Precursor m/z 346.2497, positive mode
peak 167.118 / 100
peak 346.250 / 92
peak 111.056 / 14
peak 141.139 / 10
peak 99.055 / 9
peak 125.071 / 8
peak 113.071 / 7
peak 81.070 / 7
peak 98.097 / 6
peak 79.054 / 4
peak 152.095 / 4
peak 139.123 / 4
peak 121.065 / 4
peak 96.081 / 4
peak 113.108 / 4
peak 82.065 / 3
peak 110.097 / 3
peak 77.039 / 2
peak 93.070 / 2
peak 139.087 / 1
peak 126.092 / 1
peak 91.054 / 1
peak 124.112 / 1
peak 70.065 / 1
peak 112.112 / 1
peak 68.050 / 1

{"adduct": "[M+H]+", "neutral_mass": "345.2416", "formula": "C20H31N3O2", "smiles": "CC(C)Oc1ccc(CCNC(=O)N2CCC3CCC(C2)N3C)cc1", "name": "9-methyl-N-{2-[4-(propan-2-yloxy)phenyl]ethyl}-3,9-diazabicyclo[4.2.1]nonane-3-carboxamide", "instrument": "Bruker timsTOF Pro 2", "collision_energy": "20/40/60 eV combined", "ccs": "180.7"}
